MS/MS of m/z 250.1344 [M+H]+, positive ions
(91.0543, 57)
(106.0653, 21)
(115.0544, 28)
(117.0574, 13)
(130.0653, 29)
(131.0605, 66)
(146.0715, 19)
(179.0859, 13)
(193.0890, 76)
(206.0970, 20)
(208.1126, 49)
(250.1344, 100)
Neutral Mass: 249.1266
Candidate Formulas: C16H15N3 (+2.1 ppm), C13H16FN3O (-2.5 ppm), C8H16F5N3 (+2.7 ppm), C6H13F2N9 (+3.7 ppm), C8H19N5O2S (+4.7 ppm)
Formula: C16H15N3
Fragments: 208.1126 C15H14N+, 206.0970 C15H12N+, 193.0890 C14H11N+, 131.0605 C8H7N2+, 130.0653 C9H8N+, 115.0544 C9H7+, 106.0653 C7H8N+, 91.0543 C7H7+
Class: Benzazepines / Dibenzazepines
Smiles: NC1=NCC2c3ccccc3Cc3ccccc3N12
Name: epinastine
Instrument: Orbitrap ID-X
Collision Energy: NCE 60%
